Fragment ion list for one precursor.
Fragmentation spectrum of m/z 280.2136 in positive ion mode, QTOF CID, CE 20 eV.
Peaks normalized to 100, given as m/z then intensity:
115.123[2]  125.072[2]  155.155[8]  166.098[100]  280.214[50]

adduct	[M+H]+
fragments	166.098 C8H12N3O+, 155.155 C9H19N2+
formula	C14H25N5O
rdbe	5
groups	methoxy; tertiary amine; piperazine; pyrimidine
smiles	CCN1CCN(C(C)CNc2cc(OC)ncn2)CC1
